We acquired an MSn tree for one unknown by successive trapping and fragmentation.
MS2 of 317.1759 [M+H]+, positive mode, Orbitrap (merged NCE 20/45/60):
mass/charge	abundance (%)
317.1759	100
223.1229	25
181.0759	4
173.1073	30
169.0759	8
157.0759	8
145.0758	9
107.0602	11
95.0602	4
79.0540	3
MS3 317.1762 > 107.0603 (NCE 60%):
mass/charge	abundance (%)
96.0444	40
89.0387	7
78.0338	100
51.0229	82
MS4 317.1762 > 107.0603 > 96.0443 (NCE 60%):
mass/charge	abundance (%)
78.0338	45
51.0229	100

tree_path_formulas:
C20H21N4+ -(C14H14N2)-> C6H7N2+
Suggest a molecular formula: C20H20N4
Putative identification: 1-[5-(pyridin-2-yl)-octahydropyrrolo[3,4-b]pyrrol-1-yl]isoquinoline
Suggested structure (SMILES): c1ccc(N2CC3CCN(c4nccc5ccccc45)C3C2)nc1
